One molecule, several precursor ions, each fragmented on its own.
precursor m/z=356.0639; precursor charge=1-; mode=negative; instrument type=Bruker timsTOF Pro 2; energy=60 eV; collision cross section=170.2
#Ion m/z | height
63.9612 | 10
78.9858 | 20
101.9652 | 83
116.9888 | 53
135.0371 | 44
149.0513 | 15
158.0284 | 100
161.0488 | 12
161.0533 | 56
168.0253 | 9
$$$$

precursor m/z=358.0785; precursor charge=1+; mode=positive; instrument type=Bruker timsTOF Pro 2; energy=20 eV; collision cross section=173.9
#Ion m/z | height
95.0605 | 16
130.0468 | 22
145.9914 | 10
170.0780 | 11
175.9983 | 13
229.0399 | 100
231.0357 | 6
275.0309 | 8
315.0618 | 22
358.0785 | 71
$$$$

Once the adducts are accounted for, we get 357.0712 from 356.0639 as [M-H]-, 357.0712 from 358.0785 as [M+H]+.
Elemental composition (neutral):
C13H13F2N5O3S
Main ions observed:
from the [M-H]- precursor, 116.9888 CHN4OS-; 101.9652 C2NO2S-; 78.9858 CH3O2S-; 63.9612 O2S-
Predicted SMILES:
O=C(CS(=O)(=O)Cc1nnnn1C1CC1)Nc1ccc(F)cc1F
Name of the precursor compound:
2-[(1-cyclopropyl-1H-1,2,3,4-tetrazol-5-yl)methanesulfonyl]-N-(2,4-difluorophenyl)acetamide
